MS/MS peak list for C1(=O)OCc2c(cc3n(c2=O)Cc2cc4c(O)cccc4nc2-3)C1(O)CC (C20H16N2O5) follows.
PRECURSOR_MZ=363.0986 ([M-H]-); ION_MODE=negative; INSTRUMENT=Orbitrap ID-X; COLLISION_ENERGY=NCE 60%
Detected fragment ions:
[
    {182.0477, 6}
    {195.0556, 4}
    {219.0555, 11}
    {233.0711, 43}
    {234.0788, 100}
    {245.0709, 4}
    {246.0786, 6}
    {249.0659, 5}
    {250.0735, 3}
    {259.0865, 6}
    {260.0944, 4}
    {261.0657, 3}
    {262.0734, 42}
    {263.0814, 4}
    {275.0814, 14}
    {276.0893, 4}
    {277.0606, 6}
    {291.1125, 3}
    {303.0761, 10}
    {319.1073, 29}
]
